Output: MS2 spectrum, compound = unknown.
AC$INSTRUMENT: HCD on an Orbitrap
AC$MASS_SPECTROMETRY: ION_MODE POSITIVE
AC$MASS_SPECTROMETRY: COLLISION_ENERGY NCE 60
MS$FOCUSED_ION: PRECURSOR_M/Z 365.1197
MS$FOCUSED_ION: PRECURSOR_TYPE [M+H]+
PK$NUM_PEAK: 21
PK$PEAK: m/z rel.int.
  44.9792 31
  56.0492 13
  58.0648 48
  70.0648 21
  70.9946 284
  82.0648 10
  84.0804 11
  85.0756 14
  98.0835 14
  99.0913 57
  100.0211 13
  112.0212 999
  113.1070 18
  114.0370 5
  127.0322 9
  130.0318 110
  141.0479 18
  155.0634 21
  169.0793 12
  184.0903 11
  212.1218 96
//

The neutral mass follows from [M+H]+ as 365.1197 - 1.0073 = 364.1124 Da.
At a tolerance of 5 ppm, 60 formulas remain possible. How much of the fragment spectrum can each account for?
C17H21ClN4OS -0.1 ppm, 100%
C16H21N4O2PS +0.4 ppm, 100%
C12H18F2N6O3S -1.4 ppm, 100%
C17H21ClN4OS and C16H21N4O2PS tie on the fragments. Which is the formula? C17H21ClN4OS (-0.1 ppm, RDBE 9).
Going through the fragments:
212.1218 C10H18N3S+, loss of C7H4ClNO
112.0212 C5H6NS+, loss of C12H16ClN3O
99.0913 C5H11N2+, loss of C12H11ClN2OS
58.0648 C3H8N+, loss of C14H14ClN3OS
Match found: C17H21ClN4OS / Cc1nc(CN2CCCN(C(=O)Nc3cccc(Cl)c3)CC2)cs1
